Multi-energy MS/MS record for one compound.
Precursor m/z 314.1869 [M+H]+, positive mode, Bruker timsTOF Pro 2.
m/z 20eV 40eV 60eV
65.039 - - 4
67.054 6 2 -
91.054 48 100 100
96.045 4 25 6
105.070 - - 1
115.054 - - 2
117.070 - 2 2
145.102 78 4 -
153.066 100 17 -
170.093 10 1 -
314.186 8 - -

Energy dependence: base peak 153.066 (C7H9N2O2+) at low CE -> 91.054 (C7H7+) at high CE.
fragments: 153.066 C7H9N2O2+, 145.102 C11H13+, 91.054 C7H7+
formula: C18H23N3O2
smiles: c1(C(NCc2cn(C)c(=O)n(C)c2=O)C2CCC2)ccccc1
